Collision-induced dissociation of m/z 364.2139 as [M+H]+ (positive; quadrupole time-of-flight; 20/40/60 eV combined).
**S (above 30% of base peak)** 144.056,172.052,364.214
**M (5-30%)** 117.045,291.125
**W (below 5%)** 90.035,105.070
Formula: C21H25N5O
Rdbe: 12
Smiles: CC(C)N(C)Cc1ccccc1CNC(=O)c1ccc(-c2ncn[nH]2)cc1
